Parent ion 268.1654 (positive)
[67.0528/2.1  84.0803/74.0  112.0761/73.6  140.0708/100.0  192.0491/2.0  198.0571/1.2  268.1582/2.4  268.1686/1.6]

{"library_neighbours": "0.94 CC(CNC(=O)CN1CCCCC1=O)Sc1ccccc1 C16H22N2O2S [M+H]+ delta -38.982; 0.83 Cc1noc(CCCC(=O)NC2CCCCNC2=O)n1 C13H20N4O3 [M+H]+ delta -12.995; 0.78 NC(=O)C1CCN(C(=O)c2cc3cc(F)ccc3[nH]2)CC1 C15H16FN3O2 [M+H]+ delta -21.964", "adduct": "[M+H]+", "candidate_formulas": "C13H21N3O3 (-0.6 ppm), C7H22N7O2P (+3.2 ppm), C12H26ClNO3 (-7.5 ppm), C11H18FN7 (-9.9 ppm); 11 CHNOPSFCl formulas within 10 ppm", "formula": "C13H21N3O3", "fragments": "140.0708 C7H10NO2+, 112.0761 C6H10NO+, 84.0803 C5H10N+", "smiles": "CC1CC(=O)NCCN1C(=O)CN1CCCCC1=O", "instrument": "Bruker timsTOF Pro 2", "collision_energy": "stepped 20/40/60 eV", "ccs": "155.3"}
